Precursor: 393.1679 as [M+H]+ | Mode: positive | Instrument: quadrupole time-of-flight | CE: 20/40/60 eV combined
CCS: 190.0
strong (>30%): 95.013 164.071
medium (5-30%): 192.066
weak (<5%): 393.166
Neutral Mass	392.1597
Formula	C20H20N6O3
Smiles	O=C(Nc1cccc(-c2nnnn2C2CC2)c1)C1CCCN1C(=O)c1ccco1
